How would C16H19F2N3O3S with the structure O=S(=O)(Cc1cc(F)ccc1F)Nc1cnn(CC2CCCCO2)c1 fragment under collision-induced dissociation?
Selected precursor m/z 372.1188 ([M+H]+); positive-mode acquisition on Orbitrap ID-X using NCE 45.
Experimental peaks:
mz_array = { 43.0177, 79.0538, 81.0695, 85.0644, 96.0552, 99.0800, 126.0908, 127.0349, 180.1129, 181.1208, 274.0452, 372.1186 };
intensity_array = { 47, 21, 100, 41, 89, 35, 31, 49, 39, 50, 15, 11 };
annotation = ["C2H3O+", "C6H7+", "C6H9+", "C5H9O+", "C4H6N3+", "C6H11O+", "", "C7H5F2+", "C9H14N3O+", "C9H15N3O+", "C10H10F2N3O2S+", "C16H20F2N3O3S+"]
